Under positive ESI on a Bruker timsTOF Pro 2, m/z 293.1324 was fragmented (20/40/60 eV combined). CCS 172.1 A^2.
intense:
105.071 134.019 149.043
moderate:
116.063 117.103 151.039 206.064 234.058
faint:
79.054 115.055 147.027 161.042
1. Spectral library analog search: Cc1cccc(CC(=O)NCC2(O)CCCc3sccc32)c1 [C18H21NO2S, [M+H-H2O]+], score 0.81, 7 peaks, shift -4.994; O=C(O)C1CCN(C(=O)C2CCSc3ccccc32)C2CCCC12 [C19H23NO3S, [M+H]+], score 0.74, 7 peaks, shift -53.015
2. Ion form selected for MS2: [M+H]+
3. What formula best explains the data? C15H20N2O2S
4. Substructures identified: amide, thioether, benzene ring
5. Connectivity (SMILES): S1c2cc(C)ccc2CC1C(=O)NCC(=O)NC(C)C
